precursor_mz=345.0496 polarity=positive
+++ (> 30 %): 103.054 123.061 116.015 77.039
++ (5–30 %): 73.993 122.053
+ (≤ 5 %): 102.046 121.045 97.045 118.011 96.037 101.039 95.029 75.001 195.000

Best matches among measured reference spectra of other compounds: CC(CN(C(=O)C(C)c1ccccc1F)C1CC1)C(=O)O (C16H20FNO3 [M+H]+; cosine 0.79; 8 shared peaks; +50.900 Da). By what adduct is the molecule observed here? [M+H]+. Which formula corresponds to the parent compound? C12H13FN4O3S2. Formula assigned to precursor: C12H14FN4O3S2+. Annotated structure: N(c1nnc(NC(=O)C(C)c2ccccc2F)s1)S(C)(=O)=O. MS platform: Bruker timsTOF Pro 2. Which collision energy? 60 eV. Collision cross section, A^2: 178.1.
